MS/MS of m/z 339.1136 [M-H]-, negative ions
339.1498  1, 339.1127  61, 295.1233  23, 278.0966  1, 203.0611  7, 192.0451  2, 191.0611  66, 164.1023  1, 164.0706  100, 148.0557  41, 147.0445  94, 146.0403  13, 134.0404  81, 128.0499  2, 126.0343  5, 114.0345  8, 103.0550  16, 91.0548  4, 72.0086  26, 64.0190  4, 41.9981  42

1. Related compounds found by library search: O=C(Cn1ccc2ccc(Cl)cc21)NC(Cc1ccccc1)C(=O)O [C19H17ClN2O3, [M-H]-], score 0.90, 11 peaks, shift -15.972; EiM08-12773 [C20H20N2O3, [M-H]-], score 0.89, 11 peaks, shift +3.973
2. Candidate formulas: C14H18ClFN6O (-1.7 ppm), C13H22ClFN2O5 (+2.2 ppm), C12H25N2O5PS (-3.8 ppm), C19H17FN2O3 (-4.2 ppm); 36 CHNOPSFCl formulas within 5 ppm
3. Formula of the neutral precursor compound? C19H17FN2O3
4. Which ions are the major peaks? 295.1233 C18H16FN2O-, 164.0706 C9H10NO2-, 148.0557 C9H7FN-, 147.0445 C9H7O2-, 134.0404 C8H5FN-, 103.0550 C8H7-, 72.0086 C2H2NO2-, 41.9981 CNO-
5. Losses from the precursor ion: CO2 (carbon dioxide) to 295.1233
6. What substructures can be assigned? carboxylic acid, amide, benzene ring, indole, aryl fluoride
7. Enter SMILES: O=C(Cn1ccc2ccc(F)cc21)NC(Cc1ccccc1)C(=O)O
8. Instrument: Orbitrap ID-X, MSn scans merged into one pseudo-MS2
9. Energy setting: stepped or merged NCE 20/30/40/60
